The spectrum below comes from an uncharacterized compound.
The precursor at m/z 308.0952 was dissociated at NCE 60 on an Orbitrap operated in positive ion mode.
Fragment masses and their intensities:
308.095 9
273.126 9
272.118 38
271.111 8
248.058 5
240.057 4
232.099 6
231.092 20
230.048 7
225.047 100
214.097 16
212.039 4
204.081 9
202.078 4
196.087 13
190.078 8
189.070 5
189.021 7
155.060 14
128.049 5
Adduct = [M+H]+
Neutral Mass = 307.0876
Fragments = 272.118 C18H14N3+, 225.047 C15H10Cl+, 155.060 C10H7N2+
Neutral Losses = ClH (hydrogen chloride) to 272.118
Formula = C18H14ClN3
Groups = benzene ring; aryl chloride
Smiles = Cc1nnc2n1-c1ccccc1C(c1ccc(Cl)cc1)=CC2
